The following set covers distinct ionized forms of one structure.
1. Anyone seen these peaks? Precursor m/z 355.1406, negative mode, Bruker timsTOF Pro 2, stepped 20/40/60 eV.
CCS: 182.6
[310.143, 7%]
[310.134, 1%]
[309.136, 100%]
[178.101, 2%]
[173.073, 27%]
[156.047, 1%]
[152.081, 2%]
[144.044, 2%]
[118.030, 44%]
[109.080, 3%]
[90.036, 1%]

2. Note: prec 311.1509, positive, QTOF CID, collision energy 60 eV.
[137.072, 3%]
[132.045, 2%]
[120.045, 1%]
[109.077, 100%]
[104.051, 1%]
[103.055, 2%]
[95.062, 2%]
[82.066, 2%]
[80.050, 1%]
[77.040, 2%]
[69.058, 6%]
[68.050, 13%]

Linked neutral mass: 310.1424 from 355.1406 as [M+HCOO]-; 310.1436 from 311.1509 as [M+H]+
1. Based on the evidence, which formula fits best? C17H18N4O2
2. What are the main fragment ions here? from the [M+HCOO]- precursor, 310.143 C17H18N4O2-, 309.136 C17H17N4O2-, 173.073 C10H9N2O-, 118.030 C7H4NO-
3. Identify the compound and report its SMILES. Cc1n[nH]c(C)c1CC(=O)N1CC(Oc2ccc(C#N)cc2)C1
